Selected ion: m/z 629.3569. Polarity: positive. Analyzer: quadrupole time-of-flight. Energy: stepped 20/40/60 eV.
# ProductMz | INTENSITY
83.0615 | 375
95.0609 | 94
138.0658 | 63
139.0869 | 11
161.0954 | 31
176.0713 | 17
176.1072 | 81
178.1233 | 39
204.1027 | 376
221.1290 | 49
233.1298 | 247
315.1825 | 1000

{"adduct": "[2M+H]+", "formula": "C17H22N4O2", "groups": "phenol; urea; benzene ring; piperidine; pyrazole", "smiles": "Cc1n[nH]cc1CNC(=O)N1CCC(c2ccc(O)cc2)CC1"}
